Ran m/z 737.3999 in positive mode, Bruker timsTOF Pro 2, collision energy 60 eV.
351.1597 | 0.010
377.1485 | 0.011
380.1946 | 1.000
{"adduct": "[2M+Na]+", "formula": "C20H27N3O3"}
